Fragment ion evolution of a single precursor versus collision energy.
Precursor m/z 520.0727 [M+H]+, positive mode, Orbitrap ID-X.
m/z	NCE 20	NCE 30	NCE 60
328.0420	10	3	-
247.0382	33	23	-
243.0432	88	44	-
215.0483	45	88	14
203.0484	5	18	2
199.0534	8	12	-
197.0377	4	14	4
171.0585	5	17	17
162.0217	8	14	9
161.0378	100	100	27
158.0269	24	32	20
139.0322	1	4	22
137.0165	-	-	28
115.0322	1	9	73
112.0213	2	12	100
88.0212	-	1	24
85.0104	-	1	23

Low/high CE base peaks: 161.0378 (C5H9N2O2S+) / 112.0213 (C5H6NS+).
Q: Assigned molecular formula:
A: C16H21N7O7S3
Q: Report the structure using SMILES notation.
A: COC1(NC(=O)CSCC(N)C(=O)O)C(=O)N2C(C(=O)O)=C(CSc3nnnn3C)CSC21
Q: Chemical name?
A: Cefminox
